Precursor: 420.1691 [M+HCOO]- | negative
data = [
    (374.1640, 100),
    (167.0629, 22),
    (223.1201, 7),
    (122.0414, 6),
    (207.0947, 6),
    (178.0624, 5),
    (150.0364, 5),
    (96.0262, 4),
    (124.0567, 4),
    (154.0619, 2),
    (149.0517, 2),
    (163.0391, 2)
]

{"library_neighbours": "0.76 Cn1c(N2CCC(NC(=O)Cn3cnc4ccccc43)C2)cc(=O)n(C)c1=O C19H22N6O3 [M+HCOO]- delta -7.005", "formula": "C18H22FN5O3", "fragments": "374.1640 C18H21FN5O3-; 223.1201 C10H15N4O2-; 207.0947 C11H12FN2O-; 167.0629 C8H8FN2O-; 122.0414 C7H5FN-", "neutral_losses": "CH2O2 (formic acid from the adduct) to 374.1640", "smiles": "Cn1c(N2CCC(NC(=O)CCc3cncc(F)c3)C2)cc(=O)n(C)c1=O", "instrument": "Bruker timsTOF Pro 2", "collision_energy": "stepped 20/40/60 eV", "ccs": "200.4"}
